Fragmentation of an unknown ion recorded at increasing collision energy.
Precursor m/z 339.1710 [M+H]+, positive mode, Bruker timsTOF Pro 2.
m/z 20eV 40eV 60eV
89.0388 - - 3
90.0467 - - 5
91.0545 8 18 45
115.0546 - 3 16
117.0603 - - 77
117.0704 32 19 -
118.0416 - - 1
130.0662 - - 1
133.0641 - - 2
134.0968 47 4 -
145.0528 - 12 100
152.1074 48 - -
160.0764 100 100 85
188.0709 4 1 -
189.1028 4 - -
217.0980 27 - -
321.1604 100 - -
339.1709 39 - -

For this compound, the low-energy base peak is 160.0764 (C10H10NO+) and the high-energy base peak is 145.0528 (C9H7NO+).
Question: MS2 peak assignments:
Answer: 321.1604 C20H21N2O2+, 217.0980 C12H13N2O2+, 160.0764 C10H10NO+, 152.1074 C9H14NO+, 145.0528 C9H7NO+, 134.0968 C9H12N+, 117.0704 C9H9+, 115.0546 C9H7+
Question: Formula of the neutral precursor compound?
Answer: C20H22N2O3
Question: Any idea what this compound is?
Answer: N-(2-hydroxy-3-phenylpropyl)-2-(5-methoxy-1H-indol-3-yl)acetamide
Question: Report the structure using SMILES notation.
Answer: COc1ccc2[nH]cc(CC(=O)NCC(O)Cc3ccccc3)c2c1
